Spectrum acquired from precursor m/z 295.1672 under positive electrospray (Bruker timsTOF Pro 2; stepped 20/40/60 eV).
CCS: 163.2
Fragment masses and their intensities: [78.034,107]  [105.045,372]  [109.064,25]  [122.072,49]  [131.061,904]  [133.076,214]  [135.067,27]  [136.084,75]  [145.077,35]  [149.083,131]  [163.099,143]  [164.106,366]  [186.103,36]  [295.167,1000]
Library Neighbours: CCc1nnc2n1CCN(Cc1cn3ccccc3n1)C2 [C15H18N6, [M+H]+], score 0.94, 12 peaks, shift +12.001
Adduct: [M+H]+
Neutral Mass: 294.1593
Formula: C16H18N6
Fragments: 164.106 C8H12N4+, 131.061 C8H7N2+, 105.045 C6H5N2+
Smiles: c1ccn2cc(CN3CCn4c(nnc4C4CC4)C3)nc2c1
